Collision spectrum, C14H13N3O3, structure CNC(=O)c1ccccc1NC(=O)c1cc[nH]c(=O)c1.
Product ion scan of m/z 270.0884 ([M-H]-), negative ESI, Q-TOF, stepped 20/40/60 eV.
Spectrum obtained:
# strong, above 30% of base peak
270.0882 [C14H12N3O3-]	175.0511 [C9H7N2O2-]	252.0777 [C14H10N3O2-]	94.0296 [C5H4NO-]
# medium, 5-30%
209.0722	250.0612	133.0405 [C7H5N2O-]	66.0349 [C4H4N-]	118.0300 [C7H4NO-]
# weak, below 5%
145.0390 [C8H5N2O-]	195.0567 [C12H7N2O-]	213.0670 [C12H9N2O2-]	224.0826 [C13H10N3O-]	197.0724 [C12H9N2O-]	119.0243 [C6H3N2O-]	185.0712 [C11H9N2O-]
